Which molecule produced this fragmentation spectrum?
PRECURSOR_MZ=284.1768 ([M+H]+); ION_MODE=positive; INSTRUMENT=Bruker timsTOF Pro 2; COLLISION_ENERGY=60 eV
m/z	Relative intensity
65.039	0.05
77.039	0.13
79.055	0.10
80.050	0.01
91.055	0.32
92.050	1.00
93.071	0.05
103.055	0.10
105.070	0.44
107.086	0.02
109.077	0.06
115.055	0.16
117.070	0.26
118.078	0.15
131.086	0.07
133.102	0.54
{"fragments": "133.102 C10H13+; 118.078 C9H10+; 117.070 C9H9+; 115.055 C9H7+; 105.070 C8H9+; 92.050 C6H6N+; 91.055 C7H7+; 77.039 C6H5+", "diagnostic_ions": "91.055 = benzyl/tropylium, 77.039 = phenyl", "formula": "C17H21N3O", "name": "1-[(pyridin-2-yl)methyl]-3-[(2,4,6-trimethylphenyl)methyl]urea", "smiles": "Cc1cc(C)c(CNC(=O)NCc2ccccn2)c(C)c1"}
